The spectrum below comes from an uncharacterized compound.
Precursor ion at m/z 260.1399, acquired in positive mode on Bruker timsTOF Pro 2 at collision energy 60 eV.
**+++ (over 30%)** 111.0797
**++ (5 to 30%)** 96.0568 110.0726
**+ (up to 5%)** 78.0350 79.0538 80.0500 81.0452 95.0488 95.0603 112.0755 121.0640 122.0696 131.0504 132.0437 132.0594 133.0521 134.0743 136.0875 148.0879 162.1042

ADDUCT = [M+H]+
NEUTRAL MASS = 259.1321
PRECURSOR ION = C14H18N3O2+
FRAGMENTS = 111.0797 C7H11O+; 110.0726 C5H8N3+; 96.0568 C4H6N3+
FORMULA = C14H17N3O2
RDBE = 8
GROUPS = benzene ring
SMILES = C=CCOc1ccc(OCc2nnc(C)n2C)cc1
